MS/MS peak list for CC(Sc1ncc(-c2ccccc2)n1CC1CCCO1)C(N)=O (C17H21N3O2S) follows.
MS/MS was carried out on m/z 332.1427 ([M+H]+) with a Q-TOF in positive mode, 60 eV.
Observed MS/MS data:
[109.0451] 631
[117.0576] 466
[118.0655] 484
[123.0484] 381
[149.0296] 393
[175.0330] 404
[176.0411] 999
[179.0621] 759
